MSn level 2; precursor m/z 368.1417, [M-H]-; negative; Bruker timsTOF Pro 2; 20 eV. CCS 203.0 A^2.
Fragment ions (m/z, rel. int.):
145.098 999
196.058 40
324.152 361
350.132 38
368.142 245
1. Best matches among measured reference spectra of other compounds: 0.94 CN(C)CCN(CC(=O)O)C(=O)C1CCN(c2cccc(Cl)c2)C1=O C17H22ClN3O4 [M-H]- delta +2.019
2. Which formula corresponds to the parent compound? C17H21F2N3O4
3. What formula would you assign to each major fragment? 324.152 C16H20F2N3O2-; 196.058 C10H8F2NO-; 145.098 C6H13N2O2-
4. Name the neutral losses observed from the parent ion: CO2 (carbon dioxide) to 324.152
5. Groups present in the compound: carboxylic acid, amide, lactam, tertiary amine, benzene ring, aryl fluoride
6. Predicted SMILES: CN(C)CCN(CC(=O)O)C(=O)C1CCN(c2ccc(F)c(F)c2)C1=O
